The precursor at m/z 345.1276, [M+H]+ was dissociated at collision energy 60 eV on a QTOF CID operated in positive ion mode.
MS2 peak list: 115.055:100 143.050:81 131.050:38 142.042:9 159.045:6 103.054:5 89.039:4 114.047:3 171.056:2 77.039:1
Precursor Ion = C18H21N2O3S+
Formula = C18H20N2O3S
Smiles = CCCOc1ccc2cc(S(=O)(=O)n3nc(C)cc3C)ccc2c1
Name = 3,5-dimethyl-1-[(6-propoxynaphthalen-2-yl)sulfonyl]-1H-pyrazole
